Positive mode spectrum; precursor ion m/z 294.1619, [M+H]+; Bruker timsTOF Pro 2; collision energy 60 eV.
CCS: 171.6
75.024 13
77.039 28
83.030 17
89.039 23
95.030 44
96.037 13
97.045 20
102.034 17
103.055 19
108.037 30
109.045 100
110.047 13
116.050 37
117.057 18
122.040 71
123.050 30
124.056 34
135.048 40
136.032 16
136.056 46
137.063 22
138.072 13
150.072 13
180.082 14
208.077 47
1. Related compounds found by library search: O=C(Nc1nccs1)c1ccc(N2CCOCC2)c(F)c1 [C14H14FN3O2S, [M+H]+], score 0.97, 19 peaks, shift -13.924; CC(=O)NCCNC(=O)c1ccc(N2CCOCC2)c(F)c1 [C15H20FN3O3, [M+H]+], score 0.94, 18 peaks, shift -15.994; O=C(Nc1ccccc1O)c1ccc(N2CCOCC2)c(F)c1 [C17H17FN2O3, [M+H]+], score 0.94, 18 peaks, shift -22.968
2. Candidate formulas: C8H20FN9S (-0.1 ppm), C12H21F2N3O3 (-1.6 ppm), C15H20FN3O2 (+2.3 ppm); 14 CHNOPSFCl formulas within 10 ppm
3. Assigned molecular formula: C15H20FN3O2
4. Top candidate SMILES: O=C(c1ccc(N2CCOCC2)c(F)c1)N1CCNCC1
5. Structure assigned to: 4-[2-fluoro-4-(piperazine-1-carbonyl)phenyl]morpholine
